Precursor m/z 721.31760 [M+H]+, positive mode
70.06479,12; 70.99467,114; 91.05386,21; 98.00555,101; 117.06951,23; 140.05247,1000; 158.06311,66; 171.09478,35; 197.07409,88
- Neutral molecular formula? C37H48N6O5S2
- Assign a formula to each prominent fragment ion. 197.07409 C9H13N2OS+, 171.09478 C8H15N2S+, 140.05247 C7H10NS+, 98.00555 C4H4NS+
- Based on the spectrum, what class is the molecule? Organic acids and derivatives > Carboxylic acids and derivatives > Amino acids, peptides, and analogues
- What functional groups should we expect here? amide, alcohol, urea, carbamate, benzene ring, thiazole
- Title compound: ritonavir
- Translate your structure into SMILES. c1ccccc1CC(CC(O)C(Cc1ccccc1)NC(=O)OCc1cncs1)NC(=O)C(NC(=O)N(C)Cc1csc(C(C)C)n1)C(C)C
- Instrument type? Orbitrap ID-X
- Energy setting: NCE 60%
